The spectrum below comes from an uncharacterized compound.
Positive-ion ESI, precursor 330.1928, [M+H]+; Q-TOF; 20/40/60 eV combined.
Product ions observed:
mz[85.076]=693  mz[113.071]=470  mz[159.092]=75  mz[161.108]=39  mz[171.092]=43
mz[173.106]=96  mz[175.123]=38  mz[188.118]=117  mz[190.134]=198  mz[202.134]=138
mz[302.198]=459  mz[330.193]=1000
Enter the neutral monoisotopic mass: 329.1852. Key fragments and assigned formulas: 302.198 C16H24N5O+, 113.071 C5H9N2O+, 85.076 C4H9N2+. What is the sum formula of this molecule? C17H23N5O2. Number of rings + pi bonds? 9. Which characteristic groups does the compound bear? amide; lactam; tertiary amine; aniline nitrogen; pyridine; piperazine; pyrrolidine. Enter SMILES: O=C1CN(CC(=O)N2Cc3ncccc3N3CCCC3C2)CCN1.
